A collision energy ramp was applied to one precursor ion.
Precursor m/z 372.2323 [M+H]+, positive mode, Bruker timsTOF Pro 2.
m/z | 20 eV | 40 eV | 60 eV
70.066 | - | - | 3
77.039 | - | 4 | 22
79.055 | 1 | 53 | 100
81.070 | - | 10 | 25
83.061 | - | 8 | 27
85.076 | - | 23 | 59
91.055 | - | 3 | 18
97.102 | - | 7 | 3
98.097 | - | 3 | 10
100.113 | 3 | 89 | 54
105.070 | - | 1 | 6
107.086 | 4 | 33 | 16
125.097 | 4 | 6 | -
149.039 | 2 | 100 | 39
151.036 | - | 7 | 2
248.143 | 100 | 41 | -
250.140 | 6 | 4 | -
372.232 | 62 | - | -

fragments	107.086 C8H11+; 100.113 C6H14N+; 91.055 C7H7+; 85.076 C4H9N2+; 83.061 C4H7N2+; 81.070 C6H9+; 79.055 C6H7+; 77.039 C6H5+
formula	C18H33N3O3S
smiles	O=C(CCC1CCCC1)N1CCN(S(=O)(=O)N2CCCCCC2)CC1
name	1-[4-(azepane-1-sulfonyl)piperazin-1-yl]-3-cyclopentylpropan-1-one
